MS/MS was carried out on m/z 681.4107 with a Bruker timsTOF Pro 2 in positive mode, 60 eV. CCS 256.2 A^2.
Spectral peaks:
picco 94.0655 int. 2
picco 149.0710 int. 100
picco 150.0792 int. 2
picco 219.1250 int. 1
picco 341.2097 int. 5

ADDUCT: [2M+H]+
FORMULA: C18H24N6O
SMILES: CN(C)c1ccc(C(=O)N2CCC(c3nnc4n3CCC4)CC2)cn1
